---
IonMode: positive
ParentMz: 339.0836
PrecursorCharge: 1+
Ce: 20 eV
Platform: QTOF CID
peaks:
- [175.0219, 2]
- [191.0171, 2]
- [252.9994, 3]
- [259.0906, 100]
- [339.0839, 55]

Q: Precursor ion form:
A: [M+H]+
Q: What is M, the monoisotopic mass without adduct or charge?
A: 338.0759
Q: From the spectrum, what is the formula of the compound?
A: C15H18N2O3S2
Q: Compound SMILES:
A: S(C)(=O)(=O)Cc1c(C(=O)N2CCC(N)C2)sc2ccccc12
